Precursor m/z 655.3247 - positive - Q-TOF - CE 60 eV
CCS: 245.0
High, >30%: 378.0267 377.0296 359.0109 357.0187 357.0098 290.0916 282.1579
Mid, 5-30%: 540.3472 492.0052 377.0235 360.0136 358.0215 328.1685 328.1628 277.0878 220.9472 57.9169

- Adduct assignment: [2M+H]+
- What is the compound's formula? C18H21N3O3
- Does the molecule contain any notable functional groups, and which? carboxylic acid, amide, benzene ring, pyrazole
- In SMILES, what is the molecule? C(=O)(O)C(Cc1ccccc1)NC(=O)c1cnn2c1CC(C)CC2
